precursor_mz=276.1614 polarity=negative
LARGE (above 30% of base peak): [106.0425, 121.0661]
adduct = [M-H]-
neutral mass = 277.1678
candidate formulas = C16H23NO3 (+3.2 ppm), C14H25F2NS (+4.0 ppm), C13H27NO3S (-9.0 ppm); 10 CHNOPSFCl formulas within 10 ppm
formula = C16H23NO3
fragments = 121.0661 C8H9O-; 106.0425 C7H6O-
rdbe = 6
smiles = CCc1cccc(OCCN2CCCC(C(=O)O)C2)c1
instrument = Bruker timsTOF Pro 2
collision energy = 60 eV
ccs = 167.6
